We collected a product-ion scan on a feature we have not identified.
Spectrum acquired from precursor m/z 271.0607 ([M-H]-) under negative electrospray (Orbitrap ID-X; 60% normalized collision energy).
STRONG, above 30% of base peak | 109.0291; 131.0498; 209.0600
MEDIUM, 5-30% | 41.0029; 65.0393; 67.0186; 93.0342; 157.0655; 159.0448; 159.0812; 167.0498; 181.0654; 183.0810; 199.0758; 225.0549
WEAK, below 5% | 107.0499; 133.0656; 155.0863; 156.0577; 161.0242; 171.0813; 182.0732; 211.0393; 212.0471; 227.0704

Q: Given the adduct [M-H]-, what is the neutral mass? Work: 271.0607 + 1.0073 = 272.0680 Da.
Candidates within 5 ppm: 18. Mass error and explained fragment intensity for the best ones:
C13H14F2O2S -1.0 ppm, 83%
C10H13ClN4O3 +1.3 ppm, 90%
C15H12O5 -1.8 ppm, 100%
The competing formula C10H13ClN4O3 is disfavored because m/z 183.0810, explained by C15H12O5 as C13H11O-, is not a subformula ion of it.
Since C15H12O5 explains more fragment intensity than any rival, it was chosen (-1.8 ppm, RDBE 10).
Going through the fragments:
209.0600 C14H9O2-, loss of CH2O3
199.0758 C13H11O2-, loss of C2O3
183.0810 C13H11O-, loss of C2O4
181.0654 C13H9O-, loss of C2H2O4
131.0498 C9H7O-, loss of C6H4O4
109.0291 C6H5O2-, loss of C9H6O3
93.0342 C6H5O-, loss of C9H6O4
65.0393 C5H5-, loss of C10H6O5
41.0029 C2HO-, loss of C13H10O4
Putative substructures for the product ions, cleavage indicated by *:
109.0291 *c1c(O)cccc1O
In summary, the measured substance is Cc1cc(O)c2c(c1)C(=O)OC2c1c(O)cccc1O, of composition C15H12O5.
The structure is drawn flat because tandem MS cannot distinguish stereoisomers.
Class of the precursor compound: Benzofurans / Benzofuranones
